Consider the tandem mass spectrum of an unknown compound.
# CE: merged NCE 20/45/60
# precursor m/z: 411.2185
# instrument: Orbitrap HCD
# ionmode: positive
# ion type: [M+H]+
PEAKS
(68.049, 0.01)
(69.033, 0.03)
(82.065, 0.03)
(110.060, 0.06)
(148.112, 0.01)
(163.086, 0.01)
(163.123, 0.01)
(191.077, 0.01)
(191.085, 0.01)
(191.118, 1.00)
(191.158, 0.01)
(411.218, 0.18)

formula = C23H27FN4O2
name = risperidone
smiles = o1nc(C2CCN(CCc3c(C)nc4n(c3=O)CCCC4)CC2)c2ccc(F)cc12
